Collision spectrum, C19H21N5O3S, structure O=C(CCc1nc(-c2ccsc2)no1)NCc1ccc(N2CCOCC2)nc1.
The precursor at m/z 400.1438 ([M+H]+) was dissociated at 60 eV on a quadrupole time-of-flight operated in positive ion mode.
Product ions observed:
85.0530	9
106.0655	29
132.0687	38	C8H8N2+
133.0760	17	C8H9N2+
148.0888	8
177.1030	100	C10H13N2O+
192.1132	8	C10H14N3O+
